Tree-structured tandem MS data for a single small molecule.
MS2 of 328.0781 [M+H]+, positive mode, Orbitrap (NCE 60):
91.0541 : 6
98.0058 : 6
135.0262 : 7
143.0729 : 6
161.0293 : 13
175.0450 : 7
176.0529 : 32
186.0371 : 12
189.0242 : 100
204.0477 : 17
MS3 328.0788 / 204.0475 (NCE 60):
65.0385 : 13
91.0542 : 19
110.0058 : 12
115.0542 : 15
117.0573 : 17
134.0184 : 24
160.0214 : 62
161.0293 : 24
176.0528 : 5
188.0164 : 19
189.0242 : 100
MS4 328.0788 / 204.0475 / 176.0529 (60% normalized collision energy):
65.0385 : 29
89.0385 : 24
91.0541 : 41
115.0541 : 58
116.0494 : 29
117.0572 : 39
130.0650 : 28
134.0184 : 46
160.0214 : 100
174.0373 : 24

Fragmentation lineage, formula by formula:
C13H18N3O3S2+, minus C2H8N2O2S gives C11H10NOS+, minus CO gives C10H10NS+
{"formula": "C13H17N3O3S2", "smiles": "Cc1ccc(C)n1-c1sccc1C(=O)NCCS(N)(=O)=O"}
